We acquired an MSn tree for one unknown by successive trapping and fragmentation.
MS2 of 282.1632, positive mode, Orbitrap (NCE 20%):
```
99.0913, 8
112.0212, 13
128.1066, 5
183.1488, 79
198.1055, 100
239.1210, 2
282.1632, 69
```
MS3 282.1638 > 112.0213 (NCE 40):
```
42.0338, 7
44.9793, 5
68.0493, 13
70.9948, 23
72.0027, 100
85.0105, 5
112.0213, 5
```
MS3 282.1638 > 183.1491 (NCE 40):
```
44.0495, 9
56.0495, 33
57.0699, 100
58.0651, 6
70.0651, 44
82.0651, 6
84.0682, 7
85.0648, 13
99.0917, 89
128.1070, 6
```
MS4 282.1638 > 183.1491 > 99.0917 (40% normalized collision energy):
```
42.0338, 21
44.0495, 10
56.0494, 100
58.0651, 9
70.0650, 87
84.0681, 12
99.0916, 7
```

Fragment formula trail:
C14H24N3OS+ -(C9H18N2O)-> C5H6NS+
C14H24N3OS+ -(C4H5NS)-> C10H19N2O+ -(C5H8O)-> C5H11N2+
Which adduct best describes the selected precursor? [M+H]+. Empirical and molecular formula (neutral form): C14H23N3OS. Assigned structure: CCCCC(=O)N1CCN(Cc2nc(C)cs2)CC1.
